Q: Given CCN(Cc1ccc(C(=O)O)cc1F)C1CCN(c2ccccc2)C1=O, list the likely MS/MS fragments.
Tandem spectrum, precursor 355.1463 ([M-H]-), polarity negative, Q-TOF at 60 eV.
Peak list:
high	92.0510 / 108.0382 / 109.0473 / 128.0492 / 132.0829
mid	108.0467 / 118.0672 / 130.0653 / 132.0793 / 158.0625 / 176.0502
